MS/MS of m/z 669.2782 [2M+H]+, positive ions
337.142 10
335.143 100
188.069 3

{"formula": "C17H22N2O3S", "instrument": "Bruker timsTOF Pro 2", "collision_energy": "20 eV", "ccs": "247.9"}
